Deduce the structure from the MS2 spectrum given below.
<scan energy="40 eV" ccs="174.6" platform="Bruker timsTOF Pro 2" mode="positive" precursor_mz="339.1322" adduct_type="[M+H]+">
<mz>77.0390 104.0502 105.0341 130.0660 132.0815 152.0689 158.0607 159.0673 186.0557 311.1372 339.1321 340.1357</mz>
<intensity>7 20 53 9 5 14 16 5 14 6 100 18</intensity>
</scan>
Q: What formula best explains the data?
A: C17H17F3N2O2
Q: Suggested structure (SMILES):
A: Cc1nc(-c2ccccc2)oc1C(=O)N1CCCC(C(F)(F)F)C1
